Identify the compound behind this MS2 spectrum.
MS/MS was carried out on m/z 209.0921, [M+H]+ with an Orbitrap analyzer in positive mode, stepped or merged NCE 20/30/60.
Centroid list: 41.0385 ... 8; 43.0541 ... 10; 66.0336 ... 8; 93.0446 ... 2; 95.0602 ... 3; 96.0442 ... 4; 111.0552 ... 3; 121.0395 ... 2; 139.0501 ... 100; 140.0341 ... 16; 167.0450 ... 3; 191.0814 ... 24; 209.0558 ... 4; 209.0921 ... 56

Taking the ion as [M+H]+, the neutral mass is 209.0921 - 1.0073 = 208.0848 Da.
Considering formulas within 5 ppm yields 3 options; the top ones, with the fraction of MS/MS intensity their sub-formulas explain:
C10H12N2O3 +0.2 ppm, 100%
C8H14F2N2S +1.2 ppm, 26%
C5H13ClN6O +4.3 ppm, 10%
A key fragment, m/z 139.0501, matches C6H7N2O2+ derived from C10H12N2O3 and has no counterpart in C8H14F2N2S.
The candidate C10H12N2O3 wins on explained fragment intensity; error +0.2 ppm, RDBE 6.
With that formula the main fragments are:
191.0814 C10H11N2O2+, loss of water (H2O)
139.0501 C6H7N2O2+, loss of C4H6O
66.0336 C4H4N+, loss of C6H9NO3
43.0541 C3H7+, loss of C7H6N2O3
41.0385 C3H5+, loss of C7H8N2O3
Suggested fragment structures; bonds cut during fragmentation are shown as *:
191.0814 *C(=O)c1ccnc(NC(=O)C(C)C)c1
139.0501 *Nc1cc(C(=O)O)ccn1
Everything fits 2-isobutyramidoisonicotinic acid, C10H12N2O3, SMILES CC(C)C(=O)Nc1cc(C(=O)O)ccn1.
